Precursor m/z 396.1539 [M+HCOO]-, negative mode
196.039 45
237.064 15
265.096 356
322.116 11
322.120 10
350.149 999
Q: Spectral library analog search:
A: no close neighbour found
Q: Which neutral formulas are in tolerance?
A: C18H20F3N3O (-0.4 ppm), C18H26ClN3S (+6.0 ppm), C10H19F2N9O3 (-6.3 ppm), C8H24ClF2N9S (+7.1 ppm), C16H22FN5OS (+7.9 ppm); 51 CHNOPSFCl formulas within 10 ppm
Q: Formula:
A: C18H20F3N3O
Q: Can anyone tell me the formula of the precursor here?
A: C19H21F3N3O3-
Q: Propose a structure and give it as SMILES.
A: CCCNC(=O)C1CCCN1c1cc(C(F)(F)F)nc2ccccc12
Q: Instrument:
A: Bruker timsTOF Pro 2
Q: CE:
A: 20 eV
Q: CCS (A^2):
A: 188.3
